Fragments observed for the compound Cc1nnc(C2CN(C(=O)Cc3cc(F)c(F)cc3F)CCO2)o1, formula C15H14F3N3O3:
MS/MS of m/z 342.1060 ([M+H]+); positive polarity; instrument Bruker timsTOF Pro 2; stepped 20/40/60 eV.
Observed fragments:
5-30%: m/z 324.0954 [C15H13F3N3O2+]; 258.0743 [C12H11F3NO2+]; 216.0638 [C10H9F3NO+]; 141.0663 [C6H9N2O2+]; 128.0823 [C5H10N3O+]; 114.0554 [C5H8NO2+]; 99.0557 [C4H7N2O+]; 85.0399 [C3H5N2O+]; 72.0448 [C3H6NO+]
>30%: m/z 342.1067 [C15H15F3N3O3+]; 170.0929 [C7H12N3O2+]; 145.0264 [C7H4F3+]; 86.0603 [C4H8NO+]
Collision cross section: 166.6
